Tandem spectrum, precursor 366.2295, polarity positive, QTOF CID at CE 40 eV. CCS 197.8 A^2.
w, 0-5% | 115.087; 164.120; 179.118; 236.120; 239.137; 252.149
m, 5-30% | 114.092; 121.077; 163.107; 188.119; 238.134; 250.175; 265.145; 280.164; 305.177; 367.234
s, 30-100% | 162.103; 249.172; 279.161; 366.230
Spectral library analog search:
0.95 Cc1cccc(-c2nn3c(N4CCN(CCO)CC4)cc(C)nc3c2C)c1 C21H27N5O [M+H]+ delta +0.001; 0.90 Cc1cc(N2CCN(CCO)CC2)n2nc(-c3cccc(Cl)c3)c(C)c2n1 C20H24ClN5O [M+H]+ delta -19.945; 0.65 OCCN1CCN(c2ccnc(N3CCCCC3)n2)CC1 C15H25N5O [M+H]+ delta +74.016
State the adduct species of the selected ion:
[M+H]+
Exact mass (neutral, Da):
365.2216
Top-ranked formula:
C21H27N5O
Which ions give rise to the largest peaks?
305.177 C19H21N4+, 279.161 C17H19N4+, 265.145 C16H17N4+, 238.134 C15H16N3+, 236.120 C15H14N3+, 114.092 C6H12NO+
Structure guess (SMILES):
C(CO)N1CCN(c2cc(C)nc3c(C)c(-c4ccc(C)cc4)nn23)CC1
Compound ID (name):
2-{4-[3,5-dimethyl-2-(4-methylphenyl)pyrazolo[1,5-a]pyrimidin-7-yl]piperazin-1-yl}ethan-1-ol
